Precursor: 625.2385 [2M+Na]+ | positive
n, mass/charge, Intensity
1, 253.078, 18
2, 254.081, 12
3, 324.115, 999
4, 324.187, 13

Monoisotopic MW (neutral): 301.1249
Give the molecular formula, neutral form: C16H19N3OS
MS2 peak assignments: 324.115 C16H19N3NaOS+
Structure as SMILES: NC(=O)CCSc1nc2c(n1-c1ccccc1)CCCC2
Instrument: Bruker timsTOF Pro 2
Collision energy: 40 eV
CCS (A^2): 237.4
